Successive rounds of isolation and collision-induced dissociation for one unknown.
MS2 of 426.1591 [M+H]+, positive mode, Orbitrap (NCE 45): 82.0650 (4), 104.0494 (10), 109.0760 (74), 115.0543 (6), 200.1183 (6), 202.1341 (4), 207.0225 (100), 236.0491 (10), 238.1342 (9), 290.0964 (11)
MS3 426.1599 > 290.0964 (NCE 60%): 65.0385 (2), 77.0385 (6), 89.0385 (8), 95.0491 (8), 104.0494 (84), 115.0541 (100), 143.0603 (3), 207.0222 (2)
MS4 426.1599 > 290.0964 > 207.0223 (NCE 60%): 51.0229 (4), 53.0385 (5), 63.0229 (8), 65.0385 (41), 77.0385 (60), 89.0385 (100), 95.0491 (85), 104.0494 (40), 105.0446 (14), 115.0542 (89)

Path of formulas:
C21H24N5O3S+ -(C7H8N2O)-> C14H16N3O2S+ -(C5H9N)-> C9H7N2O2S+
Formula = C21H23N5O3S
Smiles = Cc1ccc(NC(=O)C2CCCN(S(=O)(=O)c3cnn(-c4ccccc4)c3)C2)nc1
